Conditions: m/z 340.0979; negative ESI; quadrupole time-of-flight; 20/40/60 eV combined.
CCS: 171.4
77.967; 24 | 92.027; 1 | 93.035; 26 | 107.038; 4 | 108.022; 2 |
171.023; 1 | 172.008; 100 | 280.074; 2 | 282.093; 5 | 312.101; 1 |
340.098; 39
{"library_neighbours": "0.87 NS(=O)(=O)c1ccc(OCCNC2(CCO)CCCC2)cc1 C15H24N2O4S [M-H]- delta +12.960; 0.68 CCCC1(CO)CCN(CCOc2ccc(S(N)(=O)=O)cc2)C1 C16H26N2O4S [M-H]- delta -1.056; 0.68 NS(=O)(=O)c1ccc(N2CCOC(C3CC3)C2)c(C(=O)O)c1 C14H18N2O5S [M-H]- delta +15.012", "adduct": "[M-H]-", "formula": "C14H19N3O5S", "smiles": "NS(=O)(=O)c1ccc(OCC(=O)NC2CCCCNC2=O)cc1"}
